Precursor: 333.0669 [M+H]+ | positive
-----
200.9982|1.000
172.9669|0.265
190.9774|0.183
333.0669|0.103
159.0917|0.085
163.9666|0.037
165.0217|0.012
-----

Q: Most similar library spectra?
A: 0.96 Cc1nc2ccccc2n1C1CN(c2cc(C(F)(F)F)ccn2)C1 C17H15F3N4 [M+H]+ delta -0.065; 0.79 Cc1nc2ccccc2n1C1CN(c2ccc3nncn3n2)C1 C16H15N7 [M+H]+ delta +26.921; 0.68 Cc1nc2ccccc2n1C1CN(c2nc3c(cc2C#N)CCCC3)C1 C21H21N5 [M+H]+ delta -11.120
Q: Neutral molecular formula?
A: C16H14Cl2N4
Q: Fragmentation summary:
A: 200.9982 C8H7Cl2N2+; 172.9669 C6H3Cl2N2+; 159.0917 C10H11N2+
Q: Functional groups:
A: benzene ring, pyridine, imidazole, aryl chloride
Q: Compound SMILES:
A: Cc1nc2ccccc2n1C1CN(c2ncc(Cl)cc2Cl)C1
Q: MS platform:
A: Orbitrap ID-X
Q: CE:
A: 30% (normalized)
